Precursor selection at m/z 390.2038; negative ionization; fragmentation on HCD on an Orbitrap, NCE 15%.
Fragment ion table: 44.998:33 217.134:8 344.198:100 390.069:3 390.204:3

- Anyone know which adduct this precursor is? [M+HCOO]-
- Possible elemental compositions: C19H27N3O3 (+1.0 ppm), C9H25F2N9O3 (+2.2 ppm), C16H31ClF3NO (+2.8 ppm), C13H28N7O2P (+4.0 ppm), C18H32ClNO3 (-4.3 ppm); 16 CHNOPSFCl formulas within 5 ppm
- What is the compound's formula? C19H27N3O3
- What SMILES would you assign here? CC(C)C(=O)N1CCCc2ccc(NC(=O)NCC3CCCO3)cc21
